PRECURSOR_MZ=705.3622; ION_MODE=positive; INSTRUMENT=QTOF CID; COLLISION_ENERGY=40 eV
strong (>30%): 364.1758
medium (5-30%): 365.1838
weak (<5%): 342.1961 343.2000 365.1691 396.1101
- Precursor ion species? [2M+Na]+
- Neutral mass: 341.1852
- What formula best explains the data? C18H23N5O2
